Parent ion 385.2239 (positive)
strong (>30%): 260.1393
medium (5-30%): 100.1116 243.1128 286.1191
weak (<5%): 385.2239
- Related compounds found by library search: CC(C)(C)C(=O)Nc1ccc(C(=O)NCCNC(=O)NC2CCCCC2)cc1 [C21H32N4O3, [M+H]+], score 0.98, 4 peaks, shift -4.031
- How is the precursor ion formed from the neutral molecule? [M+H]+
- Computed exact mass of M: 384.2161
- Possible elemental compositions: C21H28N4O3 (+1.3 ppm), C19H30F2N4S (+1.8 ppm), C19H33N2O4P (-3.0 ppm); 30 CHNOPSFCl formulas within 5 ppm
- Predicted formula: C21H28N4O3
- State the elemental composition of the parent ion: C21H29N4O3+
- Major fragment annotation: 286.1191 C15H16N3O3+, 260.1393 C14H18N3O2+, 243.1128 C14H15N2O2+, 100.1116 C6H14N+
- What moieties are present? urea, benzene ring
- Structure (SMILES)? CCOc1ccc(-c2ccc(=O)n(CCNC(=O)NC3CCCCC3)n2)cc1
- Instrument: Orbitrap ID-X
- Energy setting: NCE 15
